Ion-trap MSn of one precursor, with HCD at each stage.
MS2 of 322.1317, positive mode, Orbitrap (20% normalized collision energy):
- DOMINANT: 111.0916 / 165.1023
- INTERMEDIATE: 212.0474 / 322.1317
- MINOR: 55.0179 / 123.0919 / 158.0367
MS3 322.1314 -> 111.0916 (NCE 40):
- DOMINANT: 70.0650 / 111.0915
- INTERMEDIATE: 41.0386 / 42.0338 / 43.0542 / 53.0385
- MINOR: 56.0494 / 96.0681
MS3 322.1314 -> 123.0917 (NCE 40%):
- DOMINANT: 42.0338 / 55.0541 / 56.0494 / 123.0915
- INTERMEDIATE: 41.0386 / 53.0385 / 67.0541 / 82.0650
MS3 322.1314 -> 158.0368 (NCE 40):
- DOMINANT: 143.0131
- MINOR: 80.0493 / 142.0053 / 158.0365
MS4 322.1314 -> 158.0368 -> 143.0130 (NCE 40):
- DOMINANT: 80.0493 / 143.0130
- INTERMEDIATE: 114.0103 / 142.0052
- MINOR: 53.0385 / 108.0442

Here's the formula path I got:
C16H21ClN3O2+ -(C10H10ClNO2)-> C6H11N2+
C16H21ClN3O2+ -(C9H10ClNO2)-> C7H11N2+
C16H21ClN3O2+ -(C9H12N2O)-> C7H9ClNO+ -(CH3)-> C6H6ClNO+
Question: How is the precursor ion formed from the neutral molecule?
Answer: [M+H]+
Question: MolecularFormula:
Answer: C16H20ClN3O2
Question: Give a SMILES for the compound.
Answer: COc1ccc(Cl)cc1NC(=O)CCn1nc(C)c(C)c1C
